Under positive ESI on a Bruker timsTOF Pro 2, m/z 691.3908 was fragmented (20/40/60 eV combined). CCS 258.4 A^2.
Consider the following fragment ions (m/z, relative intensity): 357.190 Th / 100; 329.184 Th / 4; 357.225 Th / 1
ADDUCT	[2M+Na]+
NEUTRAL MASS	334.2005
FORMULA	C17H26N4O3
NAME	1-(3-cyclopropylmorpholin-4-yl)-2-[4-(2-hydroxycyclohexyl)-1H-1,2,3-triazol-1-yl]ethan-1-one
SMILES	O=C(Cn1cc(C2CCCCC2O)nn1)N1CCOCC1C1CC1
